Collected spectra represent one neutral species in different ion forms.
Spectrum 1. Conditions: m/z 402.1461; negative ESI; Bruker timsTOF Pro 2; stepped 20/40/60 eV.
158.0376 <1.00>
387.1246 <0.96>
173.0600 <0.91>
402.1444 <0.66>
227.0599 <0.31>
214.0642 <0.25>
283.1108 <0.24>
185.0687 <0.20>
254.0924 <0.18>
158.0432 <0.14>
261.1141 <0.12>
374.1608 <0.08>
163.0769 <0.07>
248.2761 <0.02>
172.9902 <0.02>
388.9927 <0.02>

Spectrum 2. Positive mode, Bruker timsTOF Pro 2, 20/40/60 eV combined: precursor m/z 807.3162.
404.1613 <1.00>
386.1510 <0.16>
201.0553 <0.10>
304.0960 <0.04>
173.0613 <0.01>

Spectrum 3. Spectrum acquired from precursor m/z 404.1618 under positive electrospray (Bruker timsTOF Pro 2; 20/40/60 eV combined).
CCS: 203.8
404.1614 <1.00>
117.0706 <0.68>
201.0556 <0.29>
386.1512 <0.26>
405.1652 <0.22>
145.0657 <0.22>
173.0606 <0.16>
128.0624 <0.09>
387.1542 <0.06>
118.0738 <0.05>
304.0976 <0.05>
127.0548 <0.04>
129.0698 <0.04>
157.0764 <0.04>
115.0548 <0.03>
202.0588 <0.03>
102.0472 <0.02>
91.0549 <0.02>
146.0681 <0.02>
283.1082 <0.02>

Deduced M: 403.1534 from 402.1461 as [M-H]-; 403.1545 from 807.3162 as [2M+H]+; 403.1545 from 404.1618 as [M+H]+.
Formula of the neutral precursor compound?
C23H21N3O4
Annotate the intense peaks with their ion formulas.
from the [2M+H]+ precursor, 404.1613 C23H22N3O4+; 386.1510 C23H20N3O3+; 201.0553 C12H9O3+
Elucidated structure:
CCc1ccc2oc(C(=O)Nc3c(C)n(C)n(-c4ccccc4)c3=O)cc(=O)c2c1
